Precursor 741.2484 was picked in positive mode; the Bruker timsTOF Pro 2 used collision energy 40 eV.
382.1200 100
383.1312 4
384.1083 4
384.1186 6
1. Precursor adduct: [2M+Na]+
2. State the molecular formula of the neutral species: C18H21N3O3S
3. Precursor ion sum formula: C36H42N6NaO6S2+
4. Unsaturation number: 10
